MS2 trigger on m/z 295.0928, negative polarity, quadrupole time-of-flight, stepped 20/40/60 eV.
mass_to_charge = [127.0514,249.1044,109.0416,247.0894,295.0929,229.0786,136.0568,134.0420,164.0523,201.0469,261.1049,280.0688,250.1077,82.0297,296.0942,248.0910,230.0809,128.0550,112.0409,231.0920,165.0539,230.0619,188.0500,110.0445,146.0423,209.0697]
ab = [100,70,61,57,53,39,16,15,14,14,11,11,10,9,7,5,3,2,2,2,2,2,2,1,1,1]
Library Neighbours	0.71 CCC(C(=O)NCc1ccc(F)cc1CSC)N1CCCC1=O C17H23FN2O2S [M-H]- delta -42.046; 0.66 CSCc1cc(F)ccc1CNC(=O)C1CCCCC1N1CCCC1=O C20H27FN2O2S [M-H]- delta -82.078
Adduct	[M-H]-
Neutral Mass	296.0995
Formula	C14H17FN2O2S
Fragments	249.1044 C13H14FN2O2-, 247.0894 C13H12FN2O2-, 127.0514 C5H7N2O2-
Neutral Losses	CH4S (methanethiol) to 247.0894
Rdbe	7
Smiles	CSCc1cc(F)ccc1CNC(=O)C1CCC(=O)N1
Name	(2R)-N-({4-fluoro-2-[(methylsulfanyl)methyl]phenyl}methyl)-5-oxopyrrolidine-2-carboxamide
